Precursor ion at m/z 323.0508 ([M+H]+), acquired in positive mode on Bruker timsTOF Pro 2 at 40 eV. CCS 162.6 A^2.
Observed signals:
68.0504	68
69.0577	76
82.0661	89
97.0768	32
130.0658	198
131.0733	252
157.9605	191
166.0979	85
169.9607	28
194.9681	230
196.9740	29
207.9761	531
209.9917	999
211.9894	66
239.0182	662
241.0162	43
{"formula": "C13H15BrN4O", "groups": "tertiary amine, pyridine, pyrrolidine, aryl bromide", "smiles": "Cc1noc(CN2CCCC2c2cncc(Br)c2)n1", "name": "3-bromo-5-{1-[(3-methyl-1,2,4-oxadiazol-5-yl)methyl]pyrrolidin-2-yl}pyridine"}
